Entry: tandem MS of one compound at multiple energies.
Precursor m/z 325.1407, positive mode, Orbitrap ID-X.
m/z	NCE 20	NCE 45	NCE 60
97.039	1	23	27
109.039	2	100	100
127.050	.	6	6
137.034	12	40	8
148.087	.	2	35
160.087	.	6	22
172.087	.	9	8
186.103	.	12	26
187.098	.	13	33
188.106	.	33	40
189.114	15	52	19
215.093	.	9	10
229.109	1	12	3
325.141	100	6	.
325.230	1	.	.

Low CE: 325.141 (C16H17N6O2+) most intense. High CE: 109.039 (C5H5N2O+) most intense.
adduct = [M+H]+
fragments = 229.109 C12H13N4O+; 215.093 C11H11N4O+; 189.114 C10H13N4+; 187.098 C10H11N4+; 160.087 C9H10N3+; 137.034 C6H5N2O2+; 109.039 C5H5N2O+; 97.039 C4H5N2O+
formula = C16H16N6O2
smiles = Cn1cc(-c2cc(CNC(=O)Cn3ncccc3=O)ccn2)cn1
